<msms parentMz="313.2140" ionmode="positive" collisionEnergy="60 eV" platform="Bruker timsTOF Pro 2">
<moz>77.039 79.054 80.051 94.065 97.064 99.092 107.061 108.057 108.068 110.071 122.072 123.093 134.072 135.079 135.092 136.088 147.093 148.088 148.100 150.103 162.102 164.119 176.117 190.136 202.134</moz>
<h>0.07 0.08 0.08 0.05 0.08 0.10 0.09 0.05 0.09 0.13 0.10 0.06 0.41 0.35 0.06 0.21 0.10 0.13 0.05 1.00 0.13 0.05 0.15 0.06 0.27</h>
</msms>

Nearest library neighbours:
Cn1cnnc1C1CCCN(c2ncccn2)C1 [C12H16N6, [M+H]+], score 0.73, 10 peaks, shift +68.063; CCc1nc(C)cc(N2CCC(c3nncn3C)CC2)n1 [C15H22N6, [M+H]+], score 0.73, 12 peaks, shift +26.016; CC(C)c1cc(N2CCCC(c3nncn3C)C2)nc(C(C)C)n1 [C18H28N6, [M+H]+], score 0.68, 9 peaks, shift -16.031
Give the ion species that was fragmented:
[M+H]+
Monoisotopic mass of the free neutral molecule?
312.2062
Possible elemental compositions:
C19H27F3 (+0.8 ppm), C17H24N6 (+1.5 ppm), C16H29ClN4 (-4.3 ppm), C12H30FN4O2P (-7.4 ppm), C14H28N6S (-9.3 ppm); 16 CHNOPSFCl formulas within 10 ppm
Which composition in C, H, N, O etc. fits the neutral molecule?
C17H24N6
Can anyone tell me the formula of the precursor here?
C17H25N6+
DBE:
9
Tentative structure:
Cc1nc2c(c(N3CCCC(c4nncn4C)C3)n1)CCCC2
